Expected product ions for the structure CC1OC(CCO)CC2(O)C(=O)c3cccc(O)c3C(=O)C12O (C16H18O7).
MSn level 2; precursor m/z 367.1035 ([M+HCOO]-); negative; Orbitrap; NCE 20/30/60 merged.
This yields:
134.037 41 C8H6O2-
149.060 27 C9H9O2-
189.019 27 C10H5O4-
229.049 49 C13H9O4-
321.096 100 C16H17O7-
